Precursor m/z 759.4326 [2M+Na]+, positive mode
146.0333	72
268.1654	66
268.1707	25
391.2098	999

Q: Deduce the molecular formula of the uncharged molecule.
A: C21H28N4O2
Q: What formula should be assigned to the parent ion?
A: C42H56N8NaO4+
Q: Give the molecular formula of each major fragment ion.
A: 391.2098 C21H28N4NaO2+, 146.0333 C5H5N3NaO+
Q: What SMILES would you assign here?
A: COc1ccc2c(c1)CN(C(=O)Nc1ccn(C)n1)C(C1CCCCC1)C2
Q: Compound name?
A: 3-cyclohexyl-7-methoxy-N-(1-methyl-1H-pyrazol-3-yl)-1,2,3,4-tetrahydroisoquinoline-2-carboxamide
Q: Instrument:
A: Bruker timsTOF Pro 2
Q: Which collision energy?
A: 60 eV
Q: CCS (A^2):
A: 286.0
